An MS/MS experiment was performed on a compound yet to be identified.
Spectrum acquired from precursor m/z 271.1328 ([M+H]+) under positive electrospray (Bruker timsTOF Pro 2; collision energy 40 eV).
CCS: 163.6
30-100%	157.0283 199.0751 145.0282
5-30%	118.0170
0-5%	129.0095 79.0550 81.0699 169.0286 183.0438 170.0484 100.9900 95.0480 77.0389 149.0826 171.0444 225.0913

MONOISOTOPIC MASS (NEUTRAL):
270.1247
Formula, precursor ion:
C12H20ClN4O+
Peak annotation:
199.0751 C8H12ClN4+; 157.0283 C5H6ClN4+; 145.0282 C4H6ClN4+; 81.0699 C6H9+; 79.0550 C6H7+
Molecular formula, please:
C12H19ClN4O
Substructures:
aniline nitrogen; pyrimidine; aryl chloride
Give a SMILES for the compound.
CCOC1CC(CCNc2ncnc(N)c2Cl)C1
